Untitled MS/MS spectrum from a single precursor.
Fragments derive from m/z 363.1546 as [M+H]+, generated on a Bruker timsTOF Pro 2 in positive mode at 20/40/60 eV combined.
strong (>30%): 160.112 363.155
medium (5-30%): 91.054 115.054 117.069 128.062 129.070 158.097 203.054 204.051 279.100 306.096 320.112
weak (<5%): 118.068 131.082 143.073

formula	C17H17F3N6
groups	tertiary amine, benzene ring, pyrrolidine, pyrimidine, trifluoromethyl
smiles	n1c(C(F)(F)F)cc(NC2CCN(C)C2c2ccccc2)n2ncnc12
